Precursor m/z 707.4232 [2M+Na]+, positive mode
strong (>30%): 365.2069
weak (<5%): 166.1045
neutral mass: 342.2168
formula: C18H26N6O
instrument: Bruker timsTOF Pro 2
collision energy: 60 eV
ccs: 267.5
